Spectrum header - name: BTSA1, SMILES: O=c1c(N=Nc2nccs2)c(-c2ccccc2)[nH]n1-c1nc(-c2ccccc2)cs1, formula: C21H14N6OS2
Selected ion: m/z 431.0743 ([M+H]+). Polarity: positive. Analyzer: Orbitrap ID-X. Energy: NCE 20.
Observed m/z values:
picco 346.0757: 100 <C18H12N5OS+>
picco 129.0335: 26
picco 187.0327: 22
picco 431.0745: 21 <C21H15N6OS2+>
picco 205.0432: 13
picco 104.0494: 12
picco 319.0779: 7
picco 111.9964: 6 <C3H2N3S+>
picco 262.0687: 3
